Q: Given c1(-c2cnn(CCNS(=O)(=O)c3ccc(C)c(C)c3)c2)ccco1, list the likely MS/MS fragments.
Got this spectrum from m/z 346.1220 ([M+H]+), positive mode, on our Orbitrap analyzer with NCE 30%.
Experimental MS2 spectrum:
105.0698 113
123.0803 282
133.0760 485
134.0474 359
135.0552 272
147.0552 197
148.0630 550
153.0368 222
169.0319 862
174.0663 143
175.0741 683
176.0818 61
177.0898 509
212.0742 999
240.0441 28
346.1222 711
